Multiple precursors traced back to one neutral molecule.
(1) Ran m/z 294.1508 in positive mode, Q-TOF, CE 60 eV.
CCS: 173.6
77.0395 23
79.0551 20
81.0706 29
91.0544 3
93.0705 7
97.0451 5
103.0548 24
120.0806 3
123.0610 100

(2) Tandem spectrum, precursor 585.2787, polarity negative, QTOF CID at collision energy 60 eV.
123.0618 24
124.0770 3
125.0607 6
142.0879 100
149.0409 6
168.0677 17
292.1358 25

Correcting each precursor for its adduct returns 293.1435 from 294.1508 as [M+H]+, 293.1430 from 585.2787 as [2M-H]-.
1. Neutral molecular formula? C16H20FNO3
2. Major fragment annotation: from the [2M-H]- precursor, 292.1358 C16H19FNO3-, 149.0409 C9H6FO-, 142.0879 C7H12NO2-, 125.0607 C7H9O2-, 123.0618 C8H8F-
3. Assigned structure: Cc1ccc(F)c(CC(=O)NC2CCC(C(=O)O)CC2)c1
